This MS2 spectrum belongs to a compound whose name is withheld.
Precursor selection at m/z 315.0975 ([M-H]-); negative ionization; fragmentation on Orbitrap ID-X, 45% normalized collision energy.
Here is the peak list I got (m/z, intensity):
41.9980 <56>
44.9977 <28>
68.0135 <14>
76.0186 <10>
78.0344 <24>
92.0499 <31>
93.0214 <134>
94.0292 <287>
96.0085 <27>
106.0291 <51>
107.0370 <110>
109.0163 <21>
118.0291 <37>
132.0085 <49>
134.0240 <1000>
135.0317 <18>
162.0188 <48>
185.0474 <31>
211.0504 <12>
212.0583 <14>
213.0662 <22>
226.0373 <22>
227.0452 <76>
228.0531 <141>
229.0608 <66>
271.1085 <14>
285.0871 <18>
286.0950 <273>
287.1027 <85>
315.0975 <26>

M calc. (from [M-H]-): 315.0975 + 1.0073 = 316.1048 Da
Of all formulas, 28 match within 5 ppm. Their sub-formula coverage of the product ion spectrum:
C10H17N6O4P -0.4 ppm, 86%
C14H18F2N2O2S -2.9 ppm, 98%
C16H16N2O5 -3.6 ppm, 100%
C12H12N8O3 +4.9 ppm, 86%
Coverage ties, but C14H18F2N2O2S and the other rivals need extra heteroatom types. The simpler C16H16N2O5 is right (-3.6 ppm; RDBE 10).
Subformula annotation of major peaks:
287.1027 C15H15N2O4-, loss of carbon monoxide (CO)
286.0950 C15H14N2O4-, loss of CHO
229.0608 C12H9N2O3-, loss of C4H6O2
228.0531 C12H8N2O3-, loss of C4H7O2
227.0452 C12H7N2O3-, loss of C4H8O2
134.0240 C7H4NO2-, loss of C9H11NO3
107.0370 C6H5NO-, loss of C10H10NO4
94.0292 C5H4NO-, loss of C11H11NO4
93.0214 C5H3NO-, loss of C11H12NO4
The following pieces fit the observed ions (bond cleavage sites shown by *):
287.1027 *CCOc1cc(C(=O)Nc2ccc3c(c2)OCO3)ccn1
286.0950 *CCOc1cc(C(=O)Nc2ccc3c(c2)OCO3)ccn1
134.0240 *Nc1ccc2c(c1)OCO2
107.0370 *COc1cc(*)ccn1
Candidate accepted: COCCOc1cc(C(=O)Nc2ccc3c(c2)OCO3)ccn1, C16H16N2O5.
